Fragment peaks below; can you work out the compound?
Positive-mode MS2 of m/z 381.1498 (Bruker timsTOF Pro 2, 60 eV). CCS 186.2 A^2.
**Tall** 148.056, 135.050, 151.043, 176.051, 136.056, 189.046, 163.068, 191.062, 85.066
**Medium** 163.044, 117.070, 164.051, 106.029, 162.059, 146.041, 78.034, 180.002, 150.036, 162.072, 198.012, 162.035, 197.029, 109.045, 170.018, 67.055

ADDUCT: [M+H]+
FORMULA: C18H22ClFN4O2
NAME: N-(3-chloro-4-fluorophenyl)-N-(2-methylpropyl)-1-[(oxolan-3-yl)methyl]-1H-1,2,3-triazole-4-carboxamide
SMILES: CC(C)CN(C(=O)c1cn(CC2CCOC2)nn1)c1ccc(F)c(Cl)c1
